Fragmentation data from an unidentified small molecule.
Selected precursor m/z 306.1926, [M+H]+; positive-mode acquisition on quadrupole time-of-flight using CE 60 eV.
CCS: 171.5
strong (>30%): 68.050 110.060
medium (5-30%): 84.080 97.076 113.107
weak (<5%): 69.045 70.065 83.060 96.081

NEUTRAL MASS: 305.1852
PRECURSOR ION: C15H24N5O2+
FRAGMENTS: 113.107 C6H13N2+; 110.060 C6H8NO+; 97.076 C5H9N2+; 84.080 C5H10N+; 70.065 C4H8N+; 68.050 C4H6N+
FORMULA: C15H23N5O2
RDBE: 7
GROUPS: tertiary amine; piperazine
NAME: 1-[(3,5-dimethyl-1,2-oxazol-4-yl)methyl]-4-[1-(5-methyl-1,3,4-oxadiazol-2-yl)ethyl]piperazine
SMILES: Cc1nnc(C(C)N2CCN(Cc3c(C)noc3C)CC2)o1
